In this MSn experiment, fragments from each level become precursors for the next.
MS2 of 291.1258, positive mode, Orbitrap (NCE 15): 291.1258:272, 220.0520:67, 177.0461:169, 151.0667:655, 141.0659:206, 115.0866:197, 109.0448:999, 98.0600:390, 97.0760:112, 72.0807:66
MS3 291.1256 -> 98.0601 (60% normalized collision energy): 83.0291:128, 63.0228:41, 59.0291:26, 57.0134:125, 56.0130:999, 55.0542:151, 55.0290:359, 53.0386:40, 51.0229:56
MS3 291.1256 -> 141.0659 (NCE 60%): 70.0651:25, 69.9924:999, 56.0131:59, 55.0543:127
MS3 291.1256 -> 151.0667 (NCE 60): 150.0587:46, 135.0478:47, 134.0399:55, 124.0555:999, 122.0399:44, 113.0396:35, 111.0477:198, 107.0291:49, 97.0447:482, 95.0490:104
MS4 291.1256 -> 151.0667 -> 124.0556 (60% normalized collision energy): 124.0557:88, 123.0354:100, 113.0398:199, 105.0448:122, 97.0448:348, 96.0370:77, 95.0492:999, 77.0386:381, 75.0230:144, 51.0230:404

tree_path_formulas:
C14H16FN4O2+ -(C9H8FN3O)-> C5H8NO+
C14H16FN4O2+ -(C6H8N2O2)-> C8H8FN2+ -(CHN)-> C7H7FN+
Q: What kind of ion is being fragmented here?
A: [M+H]+
Q: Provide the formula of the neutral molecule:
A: C14H15FN4O2
Q: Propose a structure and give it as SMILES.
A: O=C(Nc1nc(Cc2ccc(F)cc2)no1)N1CCCC1
